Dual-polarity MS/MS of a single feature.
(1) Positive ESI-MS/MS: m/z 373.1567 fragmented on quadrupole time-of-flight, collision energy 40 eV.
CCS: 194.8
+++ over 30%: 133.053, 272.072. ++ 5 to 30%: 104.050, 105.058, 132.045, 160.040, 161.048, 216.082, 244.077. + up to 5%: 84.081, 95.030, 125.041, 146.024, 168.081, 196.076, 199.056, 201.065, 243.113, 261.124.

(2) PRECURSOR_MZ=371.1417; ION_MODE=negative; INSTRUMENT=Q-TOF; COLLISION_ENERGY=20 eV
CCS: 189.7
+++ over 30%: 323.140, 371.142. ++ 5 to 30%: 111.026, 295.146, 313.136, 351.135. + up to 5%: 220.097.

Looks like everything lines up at 372.1494 from 373.1567 as [M+H]+, 372.1490 from 371.1417 as [M-H]- neutral.
- So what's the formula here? C20H21FN2O4
- Assigned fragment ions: from the [M+H]+ precursor, 272.072 C15H11FNO3+, 244.077 C14H11FNO2+, 216.082 C13H11FNO+
- SMILES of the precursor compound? O=C(COc1ccccc1F)Nc1cccc(C(=O)N2CCC(O)CC2)c1
